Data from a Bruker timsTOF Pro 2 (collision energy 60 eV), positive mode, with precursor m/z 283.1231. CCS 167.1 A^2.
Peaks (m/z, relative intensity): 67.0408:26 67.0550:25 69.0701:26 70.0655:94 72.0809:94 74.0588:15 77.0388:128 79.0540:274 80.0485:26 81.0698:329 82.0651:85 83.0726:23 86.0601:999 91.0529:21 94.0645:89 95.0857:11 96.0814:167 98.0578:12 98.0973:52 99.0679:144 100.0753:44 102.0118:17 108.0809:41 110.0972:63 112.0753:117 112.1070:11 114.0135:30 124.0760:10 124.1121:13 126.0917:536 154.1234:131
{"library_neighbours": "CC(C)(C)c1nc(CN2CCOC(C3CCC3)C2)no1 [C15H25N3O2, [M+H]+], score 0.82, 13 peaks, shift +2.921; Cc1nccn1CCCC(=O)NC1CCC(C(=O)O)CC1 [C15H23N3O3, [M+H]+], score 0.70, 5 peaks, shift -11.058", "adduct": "[M+H]+", "neutral_mass": "282.1150", "candidate_formulas": "C12H15F5N2 (+1.0 ppm), C9H19FN4O3S (-1.3 ppm), C12H18N4O2S (+2.8 ppm), C15H20FO2P (-9.5 ppm); 25 CHNOPSFCl formulas within 10 ppm", "formula": "C12H18N4O2S", "fragments": "126.0917 C7H12NO+, 96.0814 C6H10N+, 86.0601 C4H8NO+, 81.0698 C6H9+, 79.0540 C6H7+", "smiles": "N1(CC(=O)Nc2nncs2)CCOC(C2CCC2)C1"}
